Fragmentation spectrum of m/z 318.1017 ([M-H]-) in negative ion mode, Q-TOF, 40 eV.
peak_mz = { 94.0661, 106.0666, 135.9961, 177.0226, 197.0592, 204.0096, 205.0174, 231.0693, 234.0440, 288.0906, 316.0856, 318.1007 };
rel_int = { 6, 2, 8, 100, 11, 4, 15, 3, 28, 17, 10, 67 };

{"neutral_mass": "319.1088", "precursor_ion": "C16H17ClN3O2-", "formula": "C16H18ClN3O2", "rdbe": "9", "smiles": "CN(CC1(CO)CC1)C(=O)c1cc(-c2ccc(Cl)cc2)n[nH]1"}
